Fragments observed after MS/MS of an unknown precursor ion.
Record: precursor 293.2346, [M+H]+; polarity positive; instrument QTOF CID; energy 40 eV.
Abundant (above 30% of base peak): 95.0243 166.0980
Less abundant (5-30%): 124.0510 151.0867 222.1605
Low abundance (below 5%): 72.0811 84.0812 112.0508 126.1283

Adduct [M+H]+ -> M = 293.2346 - 1.0073 = 292.2273 Da
Mass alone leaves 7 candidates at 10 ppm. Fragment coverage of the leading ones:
C13H29FN4O2 -0.4 ppm, 4%
C14H33N2O2P -2.2 ppm, 4%
C16H28N4O +3.5 ppm, 100%
C9H25FN10 +8.7 ppm, 4%
Given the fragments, C16H28N4O is the most plausible formula (+3.5 ppm; RDBE 5).
Interpreting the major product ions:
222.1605 C12H20N3O+, loss of pyrrolidine (C4H9N)
166.0980 C8H12N3O+, loss of C8H17N
151.0867 C8H11N2O+, loss of C8H18N2
124.0510 C5H6N3O+, loss of C11H23N
95.0243 C4H3N2O+, loss of C12H26N2
Our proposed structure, CC(CNC(=O)c1cnn(C(C)(C)C)c1)CN1CCCC1, matches the formula C16H28N4O.
